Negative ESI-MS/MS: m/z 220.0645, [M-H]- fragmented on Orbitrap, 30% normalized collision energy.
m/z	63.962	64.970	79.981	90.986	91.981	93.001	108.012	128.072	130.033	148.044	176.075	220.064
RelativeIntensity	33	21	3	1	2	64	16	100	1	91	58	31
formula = C8H15NO4S
smiles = CCS(=O)(=O)N1CCC(C(=O)O)CC1
